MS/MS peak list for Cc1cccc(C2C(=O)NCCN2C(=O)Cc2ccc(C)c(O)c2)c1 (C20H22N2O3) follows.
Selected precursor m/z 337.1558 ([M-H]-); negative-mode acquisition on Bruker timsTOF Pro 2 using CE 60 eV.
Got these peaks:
91.056 17 = C7H7-
104.027 3 = C7H4O-
106.043 3 = C7H6O-
119.050 7 = C8H7O-
121.065 6 = C8H9O-
132.022 4 = C8H4O2-
133.065 5 = C9H9O-
145.029 10 = C9H5O2-
147.044 100 = C9H7O2-
158.061 2 = C10H8NO-
Ion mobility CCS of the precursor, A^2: 186.6
